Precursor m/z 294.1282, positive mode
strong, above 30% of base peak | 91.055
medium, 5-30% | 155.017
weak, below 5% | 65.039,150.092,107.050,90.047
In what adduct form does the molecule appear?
[M+H]+
Formula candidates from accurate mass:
C14H19N3O2S (+3.8 ppm), C11H17F2N3O4 (+7.5 ppm), C11H23N3O2S2 (-7.7 ppm), C11H20F5NS (-9.3 ppm), C19H19NS (-9.9 ppm); 29 CHNOPSFCl formulas within 10 ppm
Which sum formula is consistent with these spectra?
C14H19N3O2S
Suggested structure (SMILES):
Cc1cc(C)n(Cc2cccc(S(=O)(=O)N(C)C)c2)n1
Title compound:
3-[(3,5-dimethyl-1H-pyrazol-1-yl)methyl]-N,N-dimethylbenzene-1-sulfonamide
MS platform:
Bruker timsTOF Pro 2
Energy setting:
40 eV
Collision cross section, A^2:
169.4
